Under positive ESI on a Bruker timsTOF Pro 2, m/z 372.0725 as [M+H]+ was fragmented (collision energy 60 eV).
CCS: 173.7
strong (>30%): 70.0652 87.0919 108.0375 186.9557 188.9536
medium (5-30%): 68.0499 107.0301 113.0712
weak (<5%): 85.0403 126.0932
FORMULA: C15H19BrFN3O2
SMILES: CCC(=O)N1CCC(NC(=O)NCc2ccc(Br)c(F)c2)C1
